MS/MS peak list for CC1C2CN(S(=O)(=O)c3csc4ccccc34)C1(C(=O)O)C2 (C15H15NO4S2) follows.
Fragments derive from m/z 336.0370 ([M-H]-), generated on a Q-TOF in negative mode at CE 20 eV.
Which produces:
Strong, above 30% of base peak: 336.0373; 292.0471; 211.9852
Medium, 5-30%: 228.0847; 196.9734; 133.0115
Weak, below 5%: 237.9999; 135.0273
CCS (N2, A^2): 172.1
